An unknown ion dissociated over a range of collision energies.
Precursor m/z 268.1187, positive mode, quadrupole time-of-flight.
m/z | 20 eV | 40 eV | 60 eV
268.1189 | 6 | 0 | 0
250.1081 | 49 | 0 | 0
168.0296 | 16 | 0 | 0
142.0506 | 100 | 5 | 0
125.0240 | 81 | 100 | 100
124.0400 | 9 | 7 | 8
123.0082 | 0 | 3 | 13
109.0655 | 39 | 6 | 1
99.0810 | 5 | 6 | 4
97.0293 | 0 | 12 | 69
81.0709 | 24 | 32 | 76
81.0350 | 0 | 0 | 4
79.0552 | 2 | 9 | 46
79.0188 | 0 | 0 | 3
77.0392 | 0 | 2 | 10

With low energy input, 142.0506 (C6H8NO3+) is the prominent product ion; with high energy input, 125.0240 (C6H5O3+) is.
{"adduct": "[M+H]+", "formula": "C13H17NO5", "smiles": "O=C(O)c1occc1CNC(=O)C1(O)CCCCC1", "name": "3-{[(1-hydroxycyclohexyl)formamido]methyl}furan-2-carboxylic acid"}
